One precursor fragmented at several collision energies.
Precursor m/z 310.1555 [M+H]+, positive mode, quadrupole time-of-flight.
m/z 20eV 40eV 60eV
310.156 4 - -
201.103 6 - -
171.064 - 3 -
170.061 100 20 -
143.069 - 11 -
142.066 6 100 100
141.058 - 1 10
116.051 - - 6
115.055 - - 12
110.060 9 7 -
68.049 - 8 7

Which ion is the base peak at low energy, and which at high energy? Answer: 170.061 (C11H8NO+) and 142.066 (C10H8N+), respectively.
- Assigned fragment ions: 170.061 C11H8NO+; 142.066 C10H8N+; 141.058 C10H7N+
- What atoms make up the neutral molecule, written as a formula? C18H19N3O2
- Structure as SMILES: c1(C)noc(C)c1CN(C)C(=O)Cc1cccc2cccnc12
